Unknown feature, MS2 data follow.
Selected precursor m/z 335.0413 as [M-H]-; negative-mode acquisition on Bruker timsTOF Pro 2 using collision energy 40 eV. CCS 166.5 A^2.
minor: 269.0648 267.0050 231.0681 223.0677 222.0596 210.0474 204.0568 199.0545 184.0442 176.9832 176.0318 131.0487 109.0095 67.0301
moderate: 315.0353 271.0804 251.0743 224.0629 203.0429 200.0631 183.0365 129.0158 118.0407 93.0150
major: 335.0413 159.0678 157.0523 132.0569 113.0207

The [M-H]- assignment implies a neutral mass of 335.0413 + 1.0073 = 336.0486 Da.
113 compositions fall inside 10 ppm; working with C14H10F2N4O2S (-2.0 ppm; RDBE 11).
With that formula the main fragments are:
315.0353 C14H8FN4O2S-, loss of hydrogen fluoride (FH)
159.0678 C8H7N4-, loss of C6H2F2O2S
157.0523 C8H5N4-, loss of C6H4F2O2S
113.0207 C6H3F2-, loss of C8H6N4O2S
93.0150 C6H2F-, loss of C8H7FN4O2S
Putative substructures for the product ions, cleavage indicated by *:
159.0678 *Nc1cccnc1-n1cccn1
157.0523 *Nc1cccnc1-n1cccn1
113.0207 *c1cc(F)ccc1F
Match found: C14H10F2N4O2S / O=S(=O)(Nc1cccnc1-n1cccn1)c1cc(F)ccc1F
